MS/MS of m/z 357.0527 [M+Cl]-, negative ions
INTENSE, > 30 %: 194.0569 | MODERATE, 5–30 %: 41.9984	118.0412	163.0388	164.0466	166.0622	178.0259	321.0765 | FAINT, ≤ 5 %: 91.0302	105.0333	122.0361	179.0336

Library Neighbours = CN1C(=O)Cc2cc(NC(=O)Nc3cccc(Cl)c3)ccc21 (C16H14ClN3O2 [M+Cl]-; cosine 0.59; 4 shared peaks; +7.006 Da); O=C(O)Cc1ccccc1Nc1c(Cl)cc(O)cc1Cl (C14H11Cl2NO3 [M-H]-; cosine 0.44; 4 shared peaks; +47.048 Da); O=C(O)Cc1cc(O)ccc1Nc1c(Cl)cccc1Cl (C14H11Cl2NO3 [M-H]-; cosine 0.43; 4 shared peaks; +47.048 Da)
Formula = C14H15ClN4O3
Precursor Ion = C14H15Cl2N4O3-
Groups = amide; methoxy; benzene ring; pyrimidine; aryl chloride
Smiles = COCc1cc(=O)n(CC(=O)Nc2ccc(Cl)cc2)c(N)n1
Name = 2-[2-AMINO-4-(METHOXYMETHYL)-6-OXO-1,6-DIHYDROPYRIMIDIN-1-YL]-N-(4-CHLOROPHENYL)ACETAMIDE
Instrument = Orbitrap ID-X, MSn scans merged into one pseudo-MS2
Collision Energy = NCE 15/20/40/60 merged
